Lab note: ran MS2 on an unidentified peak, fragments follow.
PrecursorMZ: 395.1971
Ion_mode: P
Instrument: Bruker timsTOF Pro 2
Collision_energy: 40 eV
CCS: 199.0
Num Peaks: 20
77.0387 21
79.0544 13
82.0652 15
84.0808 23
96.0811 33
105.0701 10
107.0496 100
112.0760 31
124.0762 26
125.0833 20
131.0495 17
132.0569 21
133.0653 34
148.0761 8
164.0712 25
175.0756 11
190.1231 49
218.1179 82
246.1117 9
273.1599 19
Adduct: [M+H]+
Formula: C23H26N2O4
Smiles: O=C(NC1COc2ccccc2C1)C1CCN(C(=O)COc2ccccc2)CC1
